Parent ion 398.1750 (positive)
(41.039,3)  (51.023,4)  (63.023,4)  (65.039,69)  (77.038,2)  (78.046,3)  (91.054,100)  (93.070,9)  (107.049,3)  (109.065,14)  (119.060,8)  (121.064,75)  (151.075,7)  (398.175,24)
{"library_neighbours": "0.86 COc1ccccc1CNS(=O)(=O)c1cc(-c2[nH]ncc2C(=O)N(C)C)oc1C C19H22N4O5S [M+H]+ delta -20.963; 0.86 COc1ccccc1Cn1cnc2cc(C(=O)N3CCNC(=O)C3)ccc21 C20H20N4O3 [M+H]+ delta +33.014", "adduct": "[M+H]+", "formula": "C26H23NO3", "rdbe": "16", "smiles": "COc1ccccc1Cn1cc(C(=O)c2ccc(C)c(C)c2)c(=O)c2ccccc21", "instrument": "Orbitrap ID-X, MSn scans merged into one pseudo-MS2", "collision_energy": "NCE 20/30/40/60 merged"}
